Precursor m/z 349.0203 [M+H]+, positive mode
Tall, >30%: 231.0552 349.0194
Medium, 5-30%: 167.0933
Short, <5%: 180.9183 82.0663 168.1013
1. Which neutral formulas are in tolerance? C9H10ClN6O5P (-2.5 ppm), C11H13ClN4O3S2 (+3.6 ppm), C11H6Cl2N10 (-6.8 ppm), C12H14ClN2O4PS (+8.6 ppm); 146 CHNOPSFCl formulas within 10 ppm
2. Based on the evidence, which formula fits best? C11H13ClN4O3S2
3. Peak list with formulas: 231.0552 C7H11N4O3S+; 167.0933 C7H11N4O+
4. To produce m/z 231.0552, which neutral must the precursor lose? C4H3ClS
5. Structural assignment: c1(S(=O)(=O)N2CCC(c3nc(=O)[nH][nH]3)CC2)ccc(Cl)s1
6. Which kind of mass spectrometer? Bruker timsTOF Pro 2
7. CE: 20 eV
8. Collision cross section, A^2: 174.5
